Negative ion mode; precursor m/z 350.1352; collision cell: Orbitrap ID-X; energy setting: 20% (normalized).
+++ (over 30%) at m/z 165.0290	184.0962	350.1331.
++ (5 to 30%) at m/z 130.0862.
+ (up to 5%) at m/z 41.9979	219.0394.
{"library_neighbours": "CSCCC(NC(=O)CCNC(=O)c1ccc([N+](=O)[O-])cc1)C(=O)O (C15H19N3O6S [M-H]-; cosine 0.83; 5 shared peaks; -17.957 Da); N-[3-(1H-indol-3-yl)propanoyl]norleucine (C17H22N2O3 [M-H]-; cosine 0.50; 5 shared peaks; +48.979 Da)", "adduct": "[M-H]-", "neutral_mass": "351.1430", "formula": "C16H21N3O6", "precursor_ion": "C16H20N3O6-", "fragments": "184.0962 C9H14NO3-; 165.0290 C7H5N2O3-; 130.0862 C6H12NO2-", "smiles": "CC(C)CC(NC(=O)CCNC(=O)c1ccc([N+](=O)[O-])cc1)C(=O)O", "name": "N-((4-nitrophenyl)carbonyl)-beta-alanylleucine"}
